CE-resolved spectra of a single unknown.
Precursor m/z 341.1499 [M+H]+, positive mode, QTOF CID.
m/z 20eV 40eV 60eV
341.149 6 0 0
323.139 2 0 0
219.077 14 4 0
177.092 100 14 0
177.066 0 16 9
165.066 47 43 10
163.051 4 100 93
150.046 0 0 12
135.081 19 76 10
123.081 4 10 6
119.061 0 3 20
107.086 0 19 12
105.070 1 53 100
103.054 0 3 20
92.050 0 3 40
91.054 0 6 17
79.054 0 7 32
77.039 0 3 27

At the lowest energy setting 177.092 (C11H13O2+) is the base peak; at the highest, 105.070 (C8H9+) is.
Question: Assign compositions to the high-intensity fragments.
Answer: 219.077 C11H11N2O3+; 177.092 C11H13O2+; 177.066 C9H9N2O2+; 165.066 C8H9N2O2+; 163.051 C8H7N2O2+; 135.081 C9H11O+; 123.081 C8H11O+; 119.061 C7H7N2+
Question: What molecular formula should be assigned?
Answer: C19H20N2O4
Question: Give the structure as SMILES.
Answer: Cc1ccc(OCCC(=O)Nc2ccc3c(c2)oc(=O)n3C)cc1C
